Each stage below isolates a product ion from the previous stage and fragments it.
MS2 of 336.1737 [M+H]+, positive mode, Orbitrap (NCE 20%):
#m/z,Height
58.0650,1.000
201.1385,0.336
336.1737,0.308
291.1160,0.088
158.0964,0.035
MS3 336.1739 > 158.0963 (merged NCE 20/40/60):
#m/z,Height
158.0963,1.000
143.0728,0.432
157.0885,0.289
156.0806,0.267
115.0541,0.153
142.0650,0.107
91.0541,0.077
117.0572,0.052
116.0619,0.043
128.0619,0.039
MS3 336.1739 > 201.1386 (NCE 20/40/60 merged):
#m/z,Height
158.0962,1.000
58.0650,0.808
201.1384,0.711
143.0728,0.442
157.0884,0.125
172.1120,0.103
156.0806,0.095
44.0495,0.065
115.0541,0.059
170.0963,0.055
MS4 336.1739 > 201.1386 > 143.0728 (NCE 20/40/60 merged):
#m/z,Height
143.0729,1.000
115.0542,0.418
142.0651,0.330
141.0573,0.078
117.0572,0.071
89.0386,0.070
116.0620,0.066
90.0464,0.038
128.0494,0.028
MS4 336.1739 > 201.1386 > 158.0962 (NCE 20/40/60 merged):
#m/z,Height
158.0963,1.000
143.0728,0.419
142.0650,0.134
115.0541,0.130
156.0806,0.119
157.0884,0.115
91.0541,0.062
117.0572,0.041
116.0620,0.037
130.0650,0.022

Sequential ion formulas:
C17H26N3O2S+ -(C6H14N2O2S)-> C11H12N+
C17H26N3O2S+ -(C4H9NO2S)-> C13H17N2+ -(C3H8N)-> C10H9N+
C17H26N3O2S+ -(C4H9NO2S)-> C13H17N2+ -(C2H5N)-> C11H12N+
Chemical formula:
C17H25N3O2S
Likely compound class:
Indoles and derivatives / Tryptamines and derivatives
Structure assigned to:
Almotriptan
Predicted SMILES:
CN(C)CCc1c[nH]c2ccc(CS(=O)(=O)N3CCCC3)cc12
